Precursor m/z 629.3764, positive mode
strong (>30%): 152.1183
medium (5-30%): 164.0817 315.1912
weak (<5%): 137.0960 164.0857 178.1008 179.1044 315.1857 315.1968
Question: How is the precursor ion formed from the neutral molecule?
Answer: [2M+H]+
Question: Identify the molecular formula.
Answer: C16H22N6O
Question: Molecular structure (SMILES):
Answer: CC(C)(C)c1ccc(NC(=O)NC2CCc3[nH]ncc3C2)nn1
Question: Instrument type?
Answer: Bruker timsTOF Pro 2
Question: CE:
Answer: 60 eV
Question: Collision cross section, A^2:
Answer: 260.8
